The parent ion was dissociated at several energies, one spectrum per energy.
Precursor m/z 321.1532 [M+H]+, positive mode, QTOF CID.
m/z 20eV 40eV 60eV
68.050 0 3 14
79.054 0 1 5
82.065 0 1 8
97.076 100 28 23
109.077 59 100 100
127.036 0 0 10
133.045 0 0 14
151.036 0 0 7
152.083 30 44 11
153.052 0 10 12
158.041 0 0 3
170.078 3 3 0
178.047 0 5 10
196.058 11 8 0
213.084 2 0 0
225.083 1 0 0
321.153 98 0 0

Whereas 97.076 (C5H9N2+) is the most intense fragment under gentle conditions, 109.077 (C6H9N2+) prevails under harsh ones.
Major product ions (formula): 196.058 C10H8F2NO+; 178.047 C10H6F2N+; 153.052 C9H7F2+; 152.083 C7H10N3O+; 133.045 C9H6F+; 109.077 C6H9N2+; 97.076 C5H9N2+; 68.050 C4H6N+. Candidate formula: C16H18F2N4O. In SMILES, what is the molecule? Cc1n[nH]c(C)c1CNC(=O)N1CCc2c(F)cc(F)cc2C1.
